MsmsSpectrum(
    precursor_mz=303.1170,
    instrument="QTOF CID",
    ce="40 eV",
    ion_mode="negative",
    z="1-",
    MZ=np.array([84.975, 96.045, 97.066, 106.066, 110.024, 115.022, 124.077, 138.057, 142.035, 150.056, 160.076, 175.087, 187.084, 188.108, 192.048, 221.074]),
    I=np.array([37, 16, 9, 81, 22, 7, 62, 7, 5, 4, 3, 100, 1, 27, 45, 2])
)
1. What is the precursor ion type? [M-H]-
2. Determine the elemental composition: C16H20N2O2S
3. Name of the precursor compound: 3-cyclobutanecarbonyl-N-(2-methylphenyl)-1,3-thiazolidine-4-carboxamide
4. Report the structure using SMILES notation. C1CCC1C(=O)N1CSCC1C(=O)Nc1ccccc1C
